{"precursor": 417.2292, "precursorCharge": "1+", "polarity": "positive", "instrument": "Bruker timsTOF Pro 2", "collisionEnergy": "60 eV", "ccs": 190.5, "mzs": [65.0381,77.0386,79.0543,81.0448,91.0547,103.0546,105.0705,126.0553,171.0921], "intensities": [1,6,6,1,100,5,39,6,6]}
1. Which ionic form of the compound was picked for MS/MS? [M+H]+
2. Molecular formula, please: C25H28N4O2
3. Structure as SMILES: c1cccc(Cn2cc(CN(C)C(=O)C3CC(=O)N(C(C)c4ccccc4)C3)cn2)c1
4. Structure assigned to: N-[(1-benzyl-1H-pyrazol-4-yl)methyl]-N-methyl-5-oxo-1-(1-phenylethyl)pyrrolidine-3-carboxamide
